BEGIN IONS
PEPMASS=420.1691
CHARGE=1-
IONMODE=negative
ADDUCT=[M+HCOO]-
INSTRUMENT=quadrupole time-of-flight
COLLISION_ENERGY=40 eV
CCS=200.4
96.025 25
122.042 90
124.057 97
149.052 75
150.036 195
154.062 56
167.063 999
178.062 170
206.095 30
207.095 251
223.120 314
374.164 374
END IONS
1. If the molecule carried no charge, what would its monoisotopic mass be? 375.1707
2. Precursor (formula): C19H23FN5O5-
3. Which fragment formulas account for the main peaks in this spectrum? 374.164 C18H21FN5O3-, 223.120 C10H15N4O2-, 207.095 C11H12FN2O-, 167.063 C8H8FN2O-, 150.036 C8H5FNO-
4. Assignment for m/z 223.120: C10H15N4O2-
5. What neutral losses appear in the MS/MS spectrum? CH2O2 (formic acid from the adduct) to 374.164
6. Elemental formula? C18H22FN5O3
7. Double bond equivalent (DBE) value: 10
8. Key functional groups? amide; pyridine; pyrrolidine; pyrimidine; aryl fluoride
9. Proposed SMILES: n1cc(F)cc(CCC(=O)NC2CCN(c3cc(=O)n(C)c(=O)n3C)C2)c1
